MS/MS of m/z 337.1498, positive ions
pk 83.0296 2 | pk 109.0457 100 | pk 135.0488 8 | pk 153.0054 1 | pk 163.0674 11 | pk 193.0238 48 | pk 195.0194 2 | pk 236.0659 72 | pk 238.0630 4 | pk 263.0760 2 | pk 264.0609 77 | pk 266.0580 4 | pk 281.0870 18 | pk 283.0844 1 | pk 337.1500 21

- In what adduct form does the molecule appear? [M+H]+
- Candidate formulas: C16H21FN4OS (+1.5 ppm), C15H20N4O5 (-2.5 ppm), C11H24N6O2S2 (+6.9 ppm), C20H23ClF2 (-9.3 ppm), C13H17FN8O2 (-9.9 ppm); 52 CHNOPSFCl formulas within 10 ppm
- Molecular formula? C16H21FN4OS
- Determine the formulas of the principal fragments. 281.0870 C12H14FN4OS+, 264.0609 C12H11FN3OS+, 236.0659 C11H11FN3S+, 193.0238 C9H6FN2S+, 109.0457 C7H6F+
- Deduced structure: CN(CC(=O)NC(C)(C)C)c1nnc(Cc2ccccc2F)s1
- Compound: N-tert-butyl-2-({5-[(2-fluorophenyl)methyl]-1,3,4-thiadiazol-2-yl}(methyl)amino)acetamide
- MS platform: Bruker timsTOF Pro 2
- Which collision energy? stepped 20/40/60 eV
- Collision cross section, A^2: 185.0
